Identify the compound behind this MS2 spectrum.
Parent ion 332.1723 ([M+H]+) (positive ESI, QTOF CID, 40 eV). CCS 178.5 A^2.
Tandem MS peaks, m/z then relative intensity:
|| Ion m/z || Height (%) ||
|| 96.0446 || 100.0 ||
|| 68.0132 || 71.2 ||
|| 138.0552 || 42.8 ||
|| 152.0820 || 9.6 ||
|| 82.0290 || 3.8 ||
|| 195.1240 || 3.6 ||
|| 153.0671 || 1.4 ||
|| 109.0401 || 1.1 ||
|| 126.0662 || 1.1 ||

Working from [M+H]+: M = 332.1723 - 1.0073 = 331.1650 Da.
Accurate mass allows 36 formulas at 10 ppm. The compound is C16H21N5O3 (+1.8 ppm, 9 rings plus double bonds).
MS2 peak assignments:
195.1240 C9H15N4O+, loss of C7H7NO2
152.0820 C7H10N3O+, loss of C9H12N2O2
138.0552 C7H8NO2+, loss of C9H14N4O
96.0446 C5H6NO+, loss of C11H16N4O2
82.0290 C4H4NO+, loss of C12H18N4O2
68.0132 C3H2NO+, loss of C13H20N4O2
Observed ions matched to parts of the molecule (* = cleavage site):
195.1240 *N1CCN(c2nccc(OC)n2)CC1
138.0552 *C(=O)c1c(CC)noc1C
82.0290 *c1noc(C)c1*
Answer: C16H21N5O3, CCc1noc(C)c1C(=O)N1CCN(c2nccc(OC)n2)CC1
